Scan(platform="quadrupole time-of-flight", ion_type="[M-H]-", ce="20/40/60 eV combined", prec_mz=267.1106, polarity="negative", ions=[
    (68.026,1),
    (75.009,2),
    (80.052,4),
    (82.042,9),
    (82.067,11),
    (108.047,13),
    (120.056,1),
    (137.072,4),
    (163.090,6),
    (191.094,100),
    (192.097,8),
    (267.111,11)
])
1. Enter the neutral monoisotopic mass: 268.1172
2. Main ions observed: 191.094 C9H11N4O-; 108.047 C6H6NO-; 82.067 C5H8N-; 82.042 C3H4N3-; 80.052 C5H6N-
3. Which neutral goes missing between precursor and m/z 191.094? C2H4O3
4. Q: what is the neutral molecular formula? C11H16N4O4
5. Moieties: carboxylic acid; amide; methoxy; pyrrolidine
6. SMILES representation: COCC1(C(=O)O)CCCN1C(=O)c1cnnn1C
7. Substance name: 2-(methoxymethyl)-1-(1-methyl-1H-1,2,3-triazole-5-carbonyl)pyrrolidine-2-carboxylic acid
